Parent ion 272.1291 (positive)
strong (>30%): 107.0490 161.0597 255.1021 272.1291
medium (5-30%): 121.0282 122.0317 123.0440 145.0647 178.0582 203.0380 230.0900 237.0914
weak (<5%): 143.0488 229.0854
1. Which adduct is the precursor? [M+H]+
2. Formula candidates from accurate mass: C11H20F3NOS (+0.2 ppm), C16H17NO3 (+3.6 ppm), C10H19F2NO5 (-4.8 ppm); 10 CHNOPSFCl formulas within 5 ppm
3. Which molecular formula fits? C16H17NO3
4. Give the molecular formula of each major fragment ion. 255.1021 C16H15O3+, 161.0597 C10H9O2+, 107.0490 C7H7O+
5. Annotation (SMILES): Oc1ccc(CC2NCCc3cc(O)c(O)cc32)cc1
6. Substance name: Norcoclaurine
7. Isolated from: Gnetum parvifolium, Nelumbo nucifera, among others
8. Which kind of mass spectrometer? Orbitrap ID-X
9. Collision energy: NCE 20%
